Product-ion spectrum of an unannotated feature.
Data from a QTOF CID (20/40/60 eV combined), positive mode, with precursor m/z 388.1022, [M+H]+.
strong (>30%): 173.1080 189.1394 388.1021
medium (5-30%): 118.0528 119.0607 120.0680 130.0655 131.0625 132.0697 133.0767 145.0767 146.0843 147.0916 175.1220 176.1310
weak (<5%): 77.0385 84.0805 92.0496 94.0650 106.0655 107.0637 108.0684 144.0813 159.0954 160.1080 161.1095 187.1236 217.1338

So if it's [M+H]+, the molecule itself is 388.1022 - 1.0073 = 387.0949 Da.
Elemental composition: C19H22BrN3O, +0.8 ppm, RDBE 10.
Here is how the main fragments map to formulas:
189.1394 C12H17N2+, loss of C7H6BrNO
173.1080 C11H13N2+, loss of C8H10BrNO
146.0843 C9H10N2+, loss of C10H13BrNO
145.0767 C9H9N2+, loss of C10H14BrNO
133.0767 C8H9N2+, loss of C11H14BrNO
120.0680 C7H8N2+, loss of C12H15BrNO
119.0607 C7H7N2+, loss of C12H16BrNO
Structural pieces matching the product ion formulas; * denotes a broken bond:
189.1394 *CNc1ccccc1N1CCCCC1
173.1080 *Nc1ccccc1N1CCCCC1
So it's O=C(CNc1ccccc1N1CCCCC1)Nc1ccc(Br)cc1, which fits C19H22BrN3O.
